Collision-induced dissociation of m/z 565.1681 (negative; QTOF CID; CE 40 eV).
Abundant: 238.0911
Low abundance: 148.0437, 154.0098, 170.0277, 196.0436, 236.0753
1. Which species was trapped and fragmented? [2M-H]-
2. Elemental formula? C13H17NO4S
3. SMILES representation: C=CCC(C)NS(=O)(=O)c1cccc(CC(=O)O)c1
